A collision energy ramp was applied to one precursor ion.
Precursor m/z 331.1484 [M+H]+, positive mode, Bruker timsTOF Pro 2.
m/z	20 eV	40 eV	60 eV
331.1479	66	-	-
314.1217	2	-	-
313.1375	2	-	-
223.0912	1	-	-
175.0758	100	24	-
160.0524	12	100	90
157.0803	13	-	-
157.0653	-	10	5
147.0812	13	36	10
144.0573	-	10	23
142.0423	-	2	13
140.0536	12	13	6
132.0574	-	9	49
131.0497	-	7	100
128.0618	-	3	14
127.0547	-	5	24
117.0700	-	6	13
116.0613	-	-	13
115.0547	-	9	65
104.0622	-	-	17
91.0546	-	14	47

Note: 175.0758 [C11H11O2+] is the top peak at low CE, replaced by 131.0497 [C9H7O+] once the energy is high.
{"fragments": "175.0758 C11H11O2+, 160.0524 C10H8O2+, 157.0803 C7H13N2S+, 147.0812 C10H11O+, 144.0573 C10H8O+, 142.0423 C10H6O+, 140.0536 C7H10NS+, 132.0574 C9H8O+", "formula": "C18H22N2O2S", "smiles": "COc1ccccc1C1CC1C(=O)NCc1nc(C(C)C)cs1"}
